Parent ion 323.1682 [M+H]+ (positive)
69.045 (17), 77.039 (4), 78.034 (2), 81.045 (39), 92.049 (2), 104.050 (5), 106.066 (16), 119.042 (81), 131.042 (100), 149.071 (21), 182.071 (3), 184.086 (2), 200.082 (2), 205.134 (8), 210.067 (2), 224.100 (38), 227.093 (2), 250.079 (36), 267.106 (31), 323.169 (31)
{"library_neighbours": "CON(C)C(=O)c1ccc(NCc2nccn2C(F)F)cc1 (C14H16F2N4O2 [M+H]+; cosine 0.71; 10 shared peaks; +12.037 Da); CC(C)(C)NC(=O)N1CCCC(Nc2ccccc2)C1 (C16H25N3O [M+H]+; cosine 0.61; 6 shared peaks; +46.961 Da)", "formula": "C16H20F2N4O", "fragments": "267.106 C12H13F2N4O+, 250.079 C12H10F2N3O+, 224.100 C11H12F2N3+, 149.071 C8H9N2O+, 131.042 C5H5F2N2+, 119.042 C4H5F2N2+, 81.045 C4H5N2+, 69.045 C3H5N2+", "smiles": "CC(C)(C)NC(=O)c1ccc(NCc2nccn2C(F)F)cc1", "instrument": "Bruker timsTOF Pro 2", "collision_energy": "stepped 20/40/60 eV", "ccs": "183.3"}
